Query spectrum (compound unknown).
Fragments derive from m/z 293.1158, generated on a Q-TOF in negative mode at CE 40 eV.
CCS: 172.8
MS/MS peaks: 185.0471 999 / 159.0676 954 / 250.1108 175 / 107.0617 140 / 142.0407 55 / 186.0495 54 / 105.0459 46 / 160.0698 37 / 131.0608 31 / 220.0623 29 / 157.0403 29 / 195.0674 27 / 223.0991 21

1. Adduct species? [M-H]-
2. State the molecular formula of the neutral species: C15H14N6O
3. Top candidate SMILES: O=C(Nc1cccc(-c2nnc[nH]2)c1)c1n[nH]c2c1CCC2
